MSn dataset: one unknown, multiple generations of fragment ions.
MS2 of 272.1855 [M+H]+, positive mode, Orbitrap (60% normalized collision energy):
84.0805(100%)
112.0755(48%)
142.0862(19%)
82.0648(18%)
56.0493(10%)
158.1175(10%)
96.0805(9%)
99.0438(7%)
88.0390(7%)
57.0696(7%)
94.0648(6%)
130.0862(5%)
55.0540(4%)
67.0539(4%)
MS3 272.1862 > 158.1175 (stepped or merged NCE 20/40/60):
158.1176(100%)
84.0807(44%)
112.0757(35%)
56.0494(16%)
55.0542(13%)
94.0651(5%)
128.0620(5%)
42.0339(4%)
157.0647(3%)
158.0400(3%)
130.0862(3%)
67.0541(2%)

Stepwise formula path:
C14H26NO4+ -(C6H10O2)-> C8H16NO2+
1. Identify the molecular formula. C14H25NO4
2. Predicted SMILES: CCOC(=O)C1CCN(C(=O)COC(C)CC)CC1
